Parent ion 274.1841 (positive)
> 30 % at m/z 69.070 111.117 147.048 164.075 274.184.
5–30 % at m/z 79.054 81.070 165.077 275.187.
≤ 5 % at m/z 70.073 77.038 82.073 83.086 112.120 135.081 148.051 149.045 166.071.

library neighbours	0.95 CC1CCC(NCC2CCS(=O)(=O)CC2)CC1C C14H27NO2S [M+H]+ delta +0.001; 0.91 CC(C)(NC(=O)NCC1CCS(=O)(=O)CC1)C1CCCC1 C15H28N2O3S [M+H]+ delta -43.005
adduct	[M+H]+
neutral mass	273.1763
formula	C14H27NO2S
precursor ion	C14H28NO2S+
fragments	164.075 C6H14NO2S+, 147.048 C6H11O2S+, 111.117 C8H15+, 81.070 C6H9+, 69.070 C5H9+
smiles	CCC1CCCCC1NCC1CCS(=O)(=O)CC1
instrument	Bruker timsTOF Pro 2
collision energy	stepped 20/40/60 eV
ccs	164.9
